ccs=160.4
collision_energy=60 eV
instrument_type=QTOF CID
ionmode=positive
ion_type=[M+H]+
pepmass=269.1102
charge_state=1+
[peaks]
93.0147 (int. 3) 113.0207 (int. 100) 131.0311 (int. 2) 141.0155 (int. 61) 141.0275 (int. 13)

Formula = C13H14F2N2O2
Smiles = CC(=O)N1CCN(C(=O)c2ccc(F)cc2F)CC1
